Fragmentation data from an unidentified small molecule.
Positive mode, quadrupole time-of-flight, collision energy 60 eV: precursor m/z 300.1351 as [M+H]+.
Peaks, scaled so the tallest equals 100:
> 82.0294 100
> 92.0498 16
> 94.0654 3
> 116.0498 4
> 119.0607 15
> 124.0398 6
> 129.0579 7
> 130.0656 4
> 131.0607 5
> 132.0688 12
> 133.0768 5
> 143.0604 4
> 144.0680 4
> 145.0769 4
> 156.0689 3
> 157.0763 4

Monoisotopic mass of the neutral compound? 299.1270. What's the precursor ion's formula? C16H18N3O3+. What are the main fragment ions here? 132.0688 C8H8N2+; 129.0579 C9H7N+; 119.0607 C7H7N2+; 92.0498 C6H6N+; 82.0294 C4H4NO+. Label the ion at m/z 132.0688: C8H8N2+. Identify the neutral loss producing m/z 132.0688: C8H10NO3. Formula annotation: C16H17N3O3. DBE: 10. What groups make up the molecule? amide, lactam, benzene ring. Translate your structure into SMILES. Cc1noc(C)c1C(=O)N1CC(C)C(=O)Nc2ccccc21. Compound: 5-(3,5-dimethyl-1,2-oxazole-4-carbonyl)-3-methyl-2,3,4,5-tetrahydro-1H-1,5-benzodiazepin-2-one.
